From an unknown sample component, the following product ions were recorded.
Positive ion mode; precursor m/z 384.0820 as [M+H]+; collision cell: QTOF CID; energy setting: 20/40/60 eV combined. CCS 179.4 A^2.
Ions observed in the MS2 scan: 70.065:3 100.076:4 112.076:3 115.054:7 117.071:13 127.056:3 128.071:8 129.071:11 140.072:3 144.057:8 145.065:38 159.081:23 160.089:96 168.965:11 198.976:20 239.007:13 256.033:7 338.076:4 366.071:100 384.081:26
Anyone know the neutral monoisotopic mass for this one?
383.0732
What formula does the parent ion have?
C17H23BrNO4+
Write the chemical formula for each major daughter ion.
366.071 C17H21BrNO3+; 198.976 C8H8BrO+; 160.089 C11H12O+; 159.081 C11H11O+; 145.065 C10H9O+
What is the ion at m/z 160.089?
C11H12O+
So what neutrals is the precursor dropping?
H2O (water) to 366.071
Anyone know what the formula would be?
C17H22BrNO4
rdbe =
7
Substructures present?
carboxylic acid, amide, methoxy, benzene ring, pyrrolidine, aryl bromide
SMILES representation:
C(=O)(O)CC(C)CC(=O)N1CCCC1c1cc(Br)ccc1OC
